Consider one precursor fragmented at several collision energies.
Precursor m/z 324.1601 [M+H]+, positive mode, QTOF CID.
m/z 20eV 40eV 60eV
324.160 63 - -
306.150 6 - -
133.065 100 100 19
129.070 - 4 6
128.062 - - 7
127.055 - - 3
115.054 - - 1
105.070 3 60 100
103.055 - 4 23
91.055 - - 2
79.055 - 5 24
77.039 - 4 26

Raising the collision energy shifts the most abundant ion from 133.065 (C9H9O+) to 105.070 (C8H9+).
{"fragments": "133.065 C9H9O+; 105.070 C8H9+; 103.055 C8H7+; 79.055 C6H7+; 77.039 C6H5+", "formula": "C20H21NO3", "smiles": "Cc1cccc(C(=O)N2CC(C(=O)O)C(c3ccccc3)C2)c1C"}
